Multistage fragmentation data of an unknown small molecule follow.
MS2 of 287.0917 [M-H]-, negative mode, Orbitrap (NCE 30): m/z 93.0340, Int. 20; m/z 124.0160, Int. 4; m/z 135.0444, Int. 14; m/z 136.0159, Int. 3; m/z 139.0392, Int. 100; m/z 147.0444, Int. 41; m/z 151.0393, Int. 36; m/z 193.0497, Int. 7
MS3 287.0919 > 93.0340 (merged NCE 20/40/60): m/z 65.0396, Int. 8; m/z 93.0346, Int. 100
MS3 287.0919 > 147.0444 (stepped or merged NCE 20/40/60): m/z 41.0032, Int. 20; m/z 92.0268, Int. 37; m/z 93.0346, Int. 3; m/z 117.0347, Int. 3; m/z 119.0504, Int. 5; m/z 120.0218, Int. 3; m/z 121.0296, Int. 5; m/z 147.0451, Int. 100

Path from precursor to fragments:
C16H15O5- -(C10H10O4)-> C6H5O-
C16H15O5- -(C7H8O3)-> C9H7O2-
formula: C16H16O5
np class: Shikimates and Phenylpropanoids; Flavonoids
smiles: COc1cc(O)cc(O)c1CCC(=O)c1ccc(O)cc1
name: Loureirin D
reported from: Dracaena cochinchinensis
